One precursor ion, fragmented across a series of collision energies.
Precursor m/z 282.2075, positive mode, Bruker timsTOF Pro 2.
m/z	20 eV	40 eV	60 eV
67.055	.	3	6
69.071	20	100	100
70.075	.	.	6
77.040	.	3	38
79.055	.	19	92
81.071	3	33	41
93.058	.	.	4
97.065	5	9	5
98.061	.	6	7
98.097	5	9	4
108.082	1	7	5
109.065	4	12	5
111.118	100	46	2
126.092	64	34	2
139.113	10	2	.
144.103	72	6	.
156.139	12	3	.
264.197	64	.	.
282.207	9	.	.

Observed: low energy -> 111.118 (C8H15+) base peak; high energy -> 69.071 (C5H9+) base peak.
What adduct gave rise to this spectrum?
[M+H]+
What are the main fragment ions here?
264.197 C16H26NO2+; 156.139 C9H18NO+; 144.103 C7H14NO2+; 139.113 C9H15O+; 126.092 C7H12NO+; 111.118 C8H15+; 109.065 C7H9O+; 81.071 C6H9+
Identify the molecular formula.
C16H27NO3
SMILES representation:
C1(C(=O)NCC(CC2CC2)C(=O)O)CCCCCCC1
